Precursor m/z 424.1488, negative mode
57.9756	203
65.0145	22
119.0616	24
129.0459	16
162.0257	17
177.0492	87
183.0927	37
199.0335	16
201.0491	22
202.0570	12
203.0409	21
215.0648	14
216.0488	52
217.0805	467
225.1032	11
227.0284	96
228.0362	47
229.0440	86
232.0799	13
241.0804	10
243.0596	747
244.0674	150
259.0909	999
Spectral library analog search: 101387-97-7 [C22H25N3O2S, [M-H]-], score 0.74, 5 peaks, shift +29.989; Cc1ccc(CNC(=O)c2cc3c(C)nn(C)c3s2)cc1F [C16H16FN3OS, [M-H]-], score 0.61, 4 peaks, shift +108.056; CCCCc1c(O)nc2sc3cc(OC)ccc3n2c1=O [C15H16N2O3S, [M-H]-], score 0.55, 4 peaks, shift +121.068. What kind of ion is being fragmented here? [M-H]-. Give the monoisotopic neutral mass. 425.1573. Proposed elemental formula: C23H24FN3O2S. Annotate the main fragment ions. 259.0909 C14H15N2OS-, 244.0674 C13H12N2OS-, 243.0596 C13H11N2OS-, 227.0284 C12H7N2OS-, 217.0805 C12H13N2S-. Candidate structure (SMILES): CCc1c(C#N)c(SCCC(=O)Nc2ccc(F)cc2)nc2c1C(=O)CC(C)(C)C2. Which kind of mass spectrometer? Orbitrap ID-X, MSn scans merged into one pseudo-MS2. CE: NCE 15/20/40/60 merged.
